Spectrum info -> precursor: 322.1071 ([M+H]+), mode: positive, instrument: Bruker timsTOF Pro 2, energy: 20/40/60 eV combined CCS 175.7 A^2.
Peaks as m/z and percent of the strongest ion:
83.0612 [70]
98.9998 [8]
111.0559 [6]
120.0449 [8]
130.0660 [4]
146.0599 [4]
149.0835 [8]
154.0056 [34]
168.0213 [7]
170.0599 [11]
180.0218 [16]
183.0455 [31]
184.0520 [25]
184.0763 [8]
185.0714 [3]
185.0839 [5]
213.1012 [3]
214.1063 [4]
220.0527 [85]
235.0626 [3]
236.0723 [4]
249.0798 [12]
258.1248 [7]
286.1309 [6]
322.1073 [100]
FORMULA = C14H16ClN5O2
SMILES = n1(CC(N)=O)cc(CN2CC(C)Oc3c(Cl)cccc32)nn1
NAME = 2-{4-[(8-chloro-2-methyl-3,4-dihydro-2H-1,4-benzoxazin-4-yl)methyl]-1H-1,2,3-triazol-1-yl}acetamide
